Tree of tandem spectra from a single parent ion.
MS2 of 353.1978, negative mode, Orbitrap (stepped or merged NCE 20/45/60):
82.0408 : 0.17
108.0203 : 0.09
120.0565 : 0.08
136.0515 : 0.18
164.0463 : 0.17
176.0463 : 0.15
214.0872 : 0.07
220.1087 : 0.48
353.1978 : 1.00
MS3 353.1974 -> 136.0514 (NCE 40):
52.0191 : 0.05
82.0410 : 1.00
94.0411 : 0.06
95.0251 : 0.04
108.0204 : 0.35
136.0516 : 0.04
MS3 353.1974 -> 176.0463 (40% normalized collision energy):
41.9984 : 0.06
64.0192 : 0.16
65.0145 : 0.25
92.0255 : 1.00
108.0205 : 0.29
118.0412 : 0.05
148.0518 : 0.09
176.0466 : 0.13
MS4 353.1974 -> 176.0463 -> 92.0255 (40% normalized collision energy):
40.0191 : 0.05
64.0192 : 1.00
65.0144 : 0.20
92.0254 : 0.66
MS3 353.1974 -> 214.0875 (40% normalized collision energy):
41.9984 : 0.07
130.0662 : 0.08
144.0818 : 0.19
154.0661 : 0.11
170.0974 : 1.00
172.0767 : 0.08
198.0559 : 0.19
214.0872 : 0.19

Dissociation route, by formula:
C20H25N4O2- -(C14H19NO)-> C6H6N3O-
C20H25N4O2- -(C12H19N)-> C8H6N3O2- -(C4H4O2)-> C4H2N3-
C20H25N4O2- -(C7H13N3)-> C13H12NO2-
{"adduct": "[M-H]-", "formula": "C20H26N4O2", "smiles": "Cc1cccc(N2CC(C(=O)Nc3ccnn3C(C)(C)C)CC2=O)c1C"}
